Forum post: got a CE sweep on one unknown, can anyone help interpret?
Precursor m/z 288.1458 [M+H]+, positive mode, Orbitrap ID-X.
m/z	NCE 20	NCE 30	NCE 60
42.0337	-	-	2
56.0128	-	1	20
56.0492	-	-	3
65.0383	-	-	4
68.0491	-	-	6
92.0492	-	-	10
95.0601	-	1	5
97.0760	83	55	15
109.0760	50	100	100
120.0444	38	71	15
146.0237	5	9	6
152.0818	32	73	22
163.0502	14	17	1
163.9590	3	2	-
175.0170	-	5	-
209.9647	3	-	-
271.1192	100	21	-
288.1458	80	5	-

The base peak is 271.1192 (C14H15N4O2+) when the collision energy is low and 109.0760 (C6H9N2+) when it is high.
Formula	C14H17N5O2
Smiles	Cc1cc(CNC(=O)Nc2ccc(C(N)=O)cc2)n(C)n1
